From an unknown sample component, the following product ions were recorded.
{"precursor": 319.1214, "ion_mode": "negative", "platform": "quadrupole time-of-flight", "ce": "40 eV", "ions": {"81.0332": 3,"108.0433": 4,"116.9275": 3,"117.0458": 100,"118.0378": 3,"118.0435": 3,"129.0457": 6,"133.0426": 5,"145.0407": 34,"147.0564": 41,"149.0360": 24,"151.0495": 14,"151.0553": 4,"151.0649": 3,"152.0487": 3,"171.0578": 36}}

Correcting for [M-H]-, the parent compound comes out at 319.1214 + 1.0073 = 320.1287 Da.
The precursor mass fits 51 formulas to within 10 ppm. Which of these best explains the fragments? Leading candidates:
C15H17FN4O3 +0.6 ppm, 99%
C9H18FN8O2P +3.9 ppm, 99%
C18H16N4O2 +4.2 ppm, 98%
C13H17ClN8 +6.9 ppm, 98%
NOTE: C15H17FN4O3 and C9H18FN8O2P tie on coverage -> reporting C15H17FN4O3 (+0.6 ppm, RDBE 9)
Product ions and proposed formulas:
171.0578 C7H8FN2O2-, loss of C8H8N2O
151.0495 C7H7N2O2-, loss of C8H9FN2O
149.0360 C7H5N2O2-, loss of C8H11FN2O
147.0564 C8H7N2O-, loss of C7H9FN2O2
145.0407 C8H5N2O-, loss of C7H11FN2O2
129.0457 C8H5N2-, loss of C7H11FN2O3
117.0458 C7H5N2-, loss of C8H11FN2O3
The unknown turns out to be (2S,4R)-4-fluoro-1-[2-oxo-2-(3-oxo-1,2,3,4-tetrahydroquinoxalin-1-yl)ethyl]pyrrolidine-2-carboxamide; its formula is C15H17FN4O3 and its SMILES is NC(=O)C1CC(F)CN1CC(=O)N1CC(=O)Nc2ccccc21.
